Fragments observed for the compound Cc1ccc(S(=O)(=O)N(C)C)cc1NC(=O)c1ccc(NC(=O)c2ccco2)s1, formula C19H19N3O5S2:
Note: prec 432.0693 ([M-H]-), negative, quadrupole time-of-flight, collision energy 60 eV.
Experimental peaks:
>30%	96.999 105.058 123.986 169.020 192.013
5-30%	67.019 80.981 95.991 198.056 213.071
<5%	131.037 323.051
